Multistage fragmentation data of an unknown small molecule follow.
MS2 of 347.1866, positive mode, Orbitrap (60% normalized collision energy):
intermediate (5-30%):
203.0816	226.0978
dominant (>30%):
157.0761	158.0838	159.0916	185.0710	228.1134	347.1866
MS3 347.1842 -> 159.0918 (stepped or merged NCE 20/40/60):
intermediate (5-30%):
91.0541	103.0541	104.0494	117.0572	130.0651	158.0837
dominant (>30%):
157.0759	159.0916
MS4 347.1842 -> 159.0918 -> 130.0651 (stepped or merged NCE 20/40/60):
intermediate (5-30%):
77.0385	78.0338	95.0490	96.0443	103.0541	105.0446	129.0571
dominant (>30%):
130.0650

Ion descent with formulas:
C21H23N4O+ -(C11H12N2O)-> C10H11N2+ -(CH3N)-> C9H8N+
Question: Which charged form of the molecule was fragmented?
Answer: [M+H]+
Question: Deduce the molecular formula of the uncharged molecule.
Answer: C21H22N4O
Question: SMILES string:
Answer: Cn1cc(-c2ccncc2)cc1C(=O)N1CCN(c2ccccc2)CC1
